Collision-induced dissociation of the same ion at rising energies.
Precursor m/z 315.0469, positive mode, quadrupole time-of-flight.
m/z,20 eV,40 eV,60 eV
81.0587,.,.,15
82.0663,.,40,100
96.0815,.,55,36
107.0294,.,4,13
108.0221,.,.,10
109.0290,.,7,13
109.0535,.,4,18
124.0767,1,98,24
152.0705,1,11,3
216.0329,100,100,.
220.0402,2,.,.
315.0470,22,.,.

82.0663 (C5H8N+) becomes the base peak at high energy, while 216.0329 (C8H10NO4S+) holds that role at low energy.
1. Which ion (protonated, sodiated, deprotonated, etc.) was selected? [M+H]+
2. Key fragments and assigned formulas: 216.0329 C8H10NO4S+; 109.0290 C6H5O2+; 108.0221 C6H4O2+; 82.0663 C5H8N+; 81.0587 C5H7N+
3. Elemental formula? C12H14N2O4S2
4. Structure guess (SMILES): Cc1oc(S(=O)(=O)N(C)C)cc1C(=O)Nc1ccsc1
